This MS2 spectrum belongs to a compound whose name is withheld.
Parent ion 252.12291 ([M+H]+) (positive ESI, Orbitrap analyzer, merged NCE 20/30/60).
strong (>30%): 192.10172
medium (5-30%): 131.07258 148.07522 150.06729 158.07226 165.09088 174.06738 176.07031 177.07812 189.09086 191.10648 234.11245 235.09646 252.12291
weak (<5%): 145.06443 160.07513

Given [M+H]+, one obtains M = 252.12291 - 1.0073 = 251.1156 Da.
Filtering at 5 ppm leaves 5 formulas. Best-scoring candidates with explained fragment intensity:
C11H19F2NOS +0.4 ppm, 5%
C13H17NO4 -0.5 ppm, 100%
C8H18ClN5O2 +2.9 ppm, 80%
C7H18N5O3P +3.6 ppm, 82%
Fragment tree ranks C13H17NO4 first (-0.5 ppm, RDBE 6).
Candidate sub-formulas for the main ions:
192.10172 C11H14NO2+, loss of acetic acid (C2H4O2)
191.10648 C12H15O2+, loss of CH3NO2
189.09086 C12H13O2+, loss of CH5NO2
177.07812 C10H11NO2+, loss of C3H7O2
176.07031 C10H10NO2+, loss of C3H8O2
174.06738 C11H10O2+, loss of C2H8NO2
165.09088 C10H13O2+, loss of C3H5NO2
158.07226 C11H10O+, loss of C2H8NO3
148.07522 C9H10NO+, loss of C4H8O3
Annotation: COc1cc2c(cc1OC)C(CC(=O)O)NCC2, C13H17NO4
